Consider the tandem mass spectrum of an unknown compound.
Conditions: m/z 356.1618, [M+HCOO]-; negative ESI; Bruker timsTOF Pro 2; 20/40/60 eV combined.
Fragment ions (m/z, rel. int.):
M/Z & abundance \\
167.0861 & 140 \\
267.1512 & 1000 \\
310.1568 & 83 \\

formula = C18H21N3O2
groups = amide, urea, benzene ring
smiles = Cc1cccc(-c2cccc(CNC(=O)C(C)NC(N)=O)c2)c1
